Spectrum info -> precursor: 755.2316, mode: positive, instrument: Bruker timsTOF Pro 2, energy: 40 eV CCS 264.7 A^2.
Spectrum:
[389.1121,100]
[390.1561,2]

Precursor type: [2M+Na]+
Assigned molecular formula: C20H18N2O5
Which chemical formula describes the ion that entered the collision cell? C40H36N4NaO10+
Calc. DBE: 13
